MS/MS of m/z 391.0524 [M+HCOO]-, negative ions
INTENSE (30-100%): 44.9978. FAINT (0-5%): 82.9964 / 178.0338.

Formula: C17H15ClN2O2S
Smiles: O=C(NCc1ccc(Cl)cc1)NCc1ccc(-c2ccsc2)o1
Instrument: Orbitrap ID-X
Collision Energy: 60% (normalized)
